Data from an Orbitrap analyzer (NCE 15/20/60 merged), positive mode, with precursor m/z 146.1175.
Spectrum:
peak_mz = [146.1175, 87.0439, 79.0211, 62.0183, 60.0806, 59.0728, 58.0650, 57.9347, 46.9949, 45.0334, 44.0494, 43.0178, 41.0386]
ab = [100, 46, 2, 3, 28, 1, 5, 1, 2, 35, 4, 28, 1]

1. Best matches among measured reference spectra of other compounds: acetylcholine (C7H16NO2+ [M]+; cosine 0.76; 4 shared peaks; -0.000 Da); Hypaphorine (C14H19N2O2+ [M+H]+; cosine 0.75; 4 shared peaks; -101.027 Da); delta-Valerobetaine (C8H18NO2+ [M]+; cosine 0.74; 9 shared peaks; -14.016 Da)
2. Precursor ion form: [M]+
3. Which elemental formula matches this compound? C7H16NO2+
4. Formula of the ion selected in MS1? C7H16NO2+
5. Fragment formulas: 87.0439 C4H7O2+, 60.0806 C3H10N+, 58.0650 C3H8N+, 45.0334 C2H5O+, 44.0494 C2H6N+, 43.0178 C2H3O+
6. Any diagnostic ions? 60.0806 = protonated trimethylamine; 58.0650 = dimethyliminium
7. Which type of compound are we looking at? Fatty acids and conjugates
8. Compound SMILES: C[N+](C)(C)CCCC(=O)O
9. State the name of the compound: Gamma-Butyrobetaine
10. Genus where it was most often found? Homo
